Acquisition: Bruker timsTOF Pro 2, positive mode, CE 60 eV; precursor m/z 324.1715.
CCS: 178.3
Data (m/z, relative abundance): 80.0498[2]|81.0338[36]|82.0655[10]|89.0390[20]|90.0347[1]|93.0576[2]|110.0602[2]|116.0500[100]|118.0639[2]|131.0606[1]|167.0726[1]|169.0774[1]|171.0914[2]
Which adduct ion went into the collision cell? [M+H]+. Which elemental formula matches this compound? C19H21N3O2. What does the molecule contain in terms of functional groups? amide; tertiary amine; nitrile; benzene ring; piperidine; furan. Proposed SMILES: N#Cc1ccccc1CN1CCC(C(=O)NCc2ccco2)CC1.
